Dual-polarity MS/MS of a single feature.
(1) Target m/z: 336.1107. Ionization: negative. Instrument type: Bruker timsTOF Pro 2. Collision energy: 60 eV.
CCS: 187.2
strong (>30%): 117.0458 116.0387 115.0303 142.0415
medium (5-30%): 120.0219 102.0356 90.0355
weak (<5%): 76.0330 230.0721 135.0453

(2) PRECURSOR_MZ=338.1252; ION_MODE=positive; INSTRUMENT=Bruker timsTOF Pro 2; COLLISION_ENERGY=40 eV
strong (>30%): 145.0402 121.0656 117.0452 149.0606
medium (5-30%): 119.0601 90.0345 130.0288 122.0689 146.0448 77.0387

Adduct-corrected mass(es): 337.1180 from 336.1107 as [M-H]-, 337.1179 from 338.1252 as [M+H]+.
FORMULA: C17H15N5O3
FRAGMENTS: from the [M+H]+ precursor, 149.0606 C9H9O2+; 130.0288 C8H4NO+; 121.0656 C8H9O+; 90.0345 C6H4N+; 77.0387 C6H5+
SMILES: COC(=O)c1ccc(CNC(=O)c2cccc(-n3cnnn3)c2)cc1
